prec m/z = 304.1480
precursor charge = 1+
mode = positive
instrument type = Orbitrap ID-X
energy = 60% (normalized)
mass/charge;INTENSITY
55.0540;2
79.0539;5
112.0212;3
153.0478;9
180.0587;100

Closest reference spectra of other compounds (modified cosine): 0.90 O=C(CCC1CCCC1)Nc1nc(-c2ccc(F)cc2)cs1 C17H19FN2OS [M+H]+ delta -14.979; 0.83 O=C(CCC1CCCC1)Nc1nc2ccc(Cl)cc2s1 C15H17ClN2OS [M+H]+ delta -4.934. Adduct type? [M+H]+. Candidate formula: C16H21N3OS. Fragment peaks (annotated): 180.0587 C8H10N3S+, 79.0539 C6H7+. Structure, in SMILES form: Cc1cc(C)c2sc(NC(=O)CCC3CCCC3)nc2n1.
